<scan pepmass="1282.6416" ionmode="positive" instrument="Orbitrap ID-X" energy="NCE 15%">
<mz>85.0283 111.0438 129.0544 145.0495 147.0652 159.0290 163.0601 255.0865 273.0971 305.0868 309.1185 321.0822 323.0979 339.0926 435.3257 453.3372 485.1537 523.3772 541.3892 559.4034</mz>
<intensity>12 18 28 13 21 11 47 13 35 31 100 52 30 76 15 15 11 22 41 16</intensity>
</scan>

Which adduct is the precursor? [M+NH4]+. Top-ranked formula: C60H96O28. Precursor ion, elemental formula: C60H100NO28+. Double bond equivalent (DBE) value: 13. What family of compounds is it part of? Lipids and lipid-like molecules > Prenol lipids > Terpene glycosides. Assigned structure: C12CC=C3C4CC(C)(C)C(OC(C)=O)C(OC(=O)C(C)C)C4(CO)C(O)C(O)C3(C)C1(C)CCC1C(C)(C)C(OC3OC(C)C(OC4OC(C(=O)O)C(O)C(OC5OC(CO)C(O)C(O)C5OC5OC(CO)C(O)C(O)C5O)C4O)C(O)C3O)CCC12C.
